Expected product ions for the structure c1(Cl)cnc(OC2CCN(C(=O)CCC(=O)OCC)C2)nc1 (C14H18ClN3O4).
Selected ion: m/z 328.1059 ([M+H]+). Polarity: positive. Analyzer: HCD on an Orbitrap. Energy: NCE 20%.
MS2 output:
m/z 70.065 (12) (C4H8N+); 101.023 (4) (C4H5O3+); 129.055 (8) (C6H9O3+); 152.071 (22) (C8H10NO2+); 200.059 (7) (C8H11ClN3O+); 282.064 (100) (C12H13ClN3O3+); 328.106 (6) (C14H19ClN3O4+).
